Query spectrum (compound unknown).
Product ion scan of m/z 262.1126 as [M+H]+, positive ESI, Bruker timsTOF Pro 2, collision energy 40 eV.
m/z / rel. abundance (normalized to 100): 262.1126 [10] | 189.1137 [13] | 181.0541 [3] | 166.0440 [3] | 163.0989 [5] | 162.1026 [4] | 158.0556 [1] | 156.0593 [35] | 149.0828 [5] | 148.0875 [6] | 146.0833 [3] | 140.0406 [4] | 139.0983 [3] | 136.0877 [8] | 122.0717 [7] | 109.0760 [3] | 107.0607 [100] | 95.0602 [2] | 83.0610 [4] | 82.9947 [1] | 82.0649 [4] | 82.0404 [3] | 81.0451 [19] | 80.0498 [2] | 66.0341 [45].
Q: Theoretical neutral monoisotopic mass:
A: 261.1048
Q: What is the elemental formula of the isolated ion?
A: C12H16N5S+
Q: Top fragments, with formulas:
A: 156.0593 C6H10N3S+, 140.0406 C6H8N2S+, 122.0717 C6H8N3+, 107.0607 C6H7N2+, 82.0404 C3H4N3+
Q: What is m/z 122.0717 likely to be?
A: C6H8N3+
Q: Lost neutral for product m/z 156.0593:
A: C6H6N2
Q: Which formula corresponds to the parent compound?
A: C12H15N5S
Q: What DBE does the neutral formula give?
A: 8
Q: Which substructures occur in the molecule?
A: pyrimidine
Q: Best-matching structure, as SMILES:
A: Cc1cc(Sc2nnc(C3CC3)n2C)nc(C)n1
Q: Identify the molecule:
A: 4-[(5-cyclopropyl-4-methyl-4H-1,2,4-triazol-3-yl)sulfanyl]-2,6-dimethylpyrimidine
